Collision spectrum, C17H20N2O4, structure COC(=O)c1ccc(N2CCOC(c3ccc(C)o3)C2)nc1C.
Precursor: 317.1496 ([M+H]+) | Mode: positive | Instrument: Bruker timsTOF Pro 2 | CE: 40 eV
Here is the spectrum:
+++ [over 30%]:
133.076 [C8H9N2+], 161.071 [C9H9N2O+], 193.061 [C9H9N2O3+], 193.098 [C10H13N2O2+], 229.098 [C13H13N2O2+]
++ [5 to 30%]:
106.066 [C7H8N+], 118.029 [C7H4NO+], 135.056 [C7H7N2O+], 150.056 [C8H8NO2+], 179.082 [C9H11N2O2+], 214.074, 215.082 [C12H11N2O2+], 221.093 [C11H13N2O3+], 259.108 [C14H15N2O3+], 271.108 [C15H15N2O3+], 272.116 [C15H16N2O3+]
CCS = 172.8
